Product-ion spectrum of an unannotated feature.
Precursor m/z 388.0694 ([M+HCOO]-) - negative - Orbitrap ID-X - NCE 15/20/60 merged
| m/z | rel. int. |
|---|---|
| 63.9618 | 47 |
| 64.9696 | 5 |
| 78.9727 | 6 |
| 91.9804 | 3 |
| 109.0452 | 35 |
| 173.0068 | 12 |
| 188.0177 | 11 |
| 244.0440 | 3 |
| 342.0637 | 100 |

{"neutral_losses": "CH2O2 (formic acid from the adduct) to 342.0637", "formula": "C15H18FNO3S2", "groups": "alcohol; sulfonamide; benzene ring; thiophene; aryl fluoride", "smiles": "CC(O)(CNS(=O)(=O)Cc1cccc(F)c1)Cc1ccsc1", "name": "1-(3-fluorophenyl)-N-{2-hydroxy-2-[(thiophen-3-yl)methyl]propyl}methanesulfonamide"}
